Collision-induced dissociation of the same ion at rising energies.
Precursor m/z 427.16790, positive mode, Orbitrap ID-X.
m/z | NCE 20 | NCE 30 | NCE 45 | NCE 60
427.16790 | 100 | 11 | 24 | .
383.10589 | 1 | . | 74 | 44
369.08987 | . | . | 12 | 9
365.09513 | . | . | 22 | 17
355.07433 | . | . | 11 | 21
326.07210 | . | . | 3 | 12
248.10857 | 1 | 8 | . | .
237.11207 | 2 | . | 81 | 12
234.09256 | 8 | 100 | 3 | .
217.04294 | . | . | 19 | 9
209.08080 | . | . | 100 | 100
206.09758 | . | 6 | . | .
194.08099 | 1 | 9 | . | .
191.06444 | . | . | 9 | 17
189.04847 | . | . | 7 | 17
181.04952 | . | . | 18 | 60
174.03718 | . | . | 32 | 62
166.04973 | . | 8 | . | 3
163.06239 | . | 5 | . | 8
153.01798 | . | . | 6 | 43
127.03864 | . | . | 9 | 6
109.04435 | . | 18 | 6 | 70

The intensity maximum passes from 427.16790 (C23H27N2O4S+) at low energy to 209.08080 (C11H13O4+) at high energy.
1. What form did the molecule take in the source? [M+H]+
2. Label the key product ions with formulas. 383.10589 C20H19N2O4S+; 369.08987 C19H17N2O4S+; 365.09513 C20H17N2O3S+; 237.11207 C13H17O4+; 217.04294 C11H9N2OS+; 209.08080 C11H13O4+; 191.06444 C10H11N2S+; 189.04847 C10H9N2S+
3. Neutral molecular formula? C23H26N2O4S
4. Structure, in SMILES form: CCOc1cc(C(=O)NCc2cncc(-c3ccsc3)c2)cc(OCC)c1OCC
